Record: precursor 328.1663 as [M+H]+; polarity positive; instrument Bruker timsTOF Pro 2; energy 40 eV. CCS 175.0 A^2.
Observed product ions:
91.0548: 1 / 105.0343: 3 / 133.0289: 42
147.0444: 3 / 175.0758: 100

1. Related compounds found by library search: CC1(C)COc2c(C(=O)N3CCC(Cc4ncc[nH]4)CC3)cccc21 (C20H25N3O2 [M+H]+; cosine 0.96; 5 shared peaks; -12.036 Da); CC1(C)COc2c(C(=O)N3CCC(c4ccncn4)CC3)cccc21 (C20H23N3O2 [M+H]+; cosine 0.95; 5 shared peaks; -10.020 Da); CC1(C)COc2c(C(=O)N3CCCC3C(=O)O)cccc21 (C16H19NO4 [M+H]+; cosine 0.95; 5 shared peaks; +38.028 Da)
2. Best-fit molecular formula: C18H21N3O3
3. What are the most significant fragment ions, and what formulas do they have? 175.0758 C11H11O2+, 133.0289 C8H5O2+
4. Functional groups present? amide; benzene ring; pyrrolidine
5. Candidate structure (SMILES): Cc1nc(C2CCCN2C(=O)c2cccc3c2OC(C)C3C)no1
